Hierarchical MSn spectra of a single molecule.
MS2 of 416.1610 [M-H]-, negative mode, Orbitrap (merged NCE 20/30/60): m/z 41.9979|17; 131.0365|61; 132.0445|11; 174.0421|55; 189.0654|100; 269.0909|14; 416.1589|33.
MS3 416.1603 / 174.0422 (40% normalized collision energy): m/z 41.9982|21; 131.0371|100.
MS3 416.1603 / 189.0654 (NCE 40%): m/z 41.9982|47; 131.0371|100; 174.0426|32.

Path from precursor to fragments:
C24H22N3O4-, minus C15H16NO2 gives C9H6N2O2-
FORMULA	C24H23N3O4
SMILES	COc1ccc2cc(C(=O)NC(Cc3ccccc3)C(=O)NCc3ccco3)[nH]c2c1
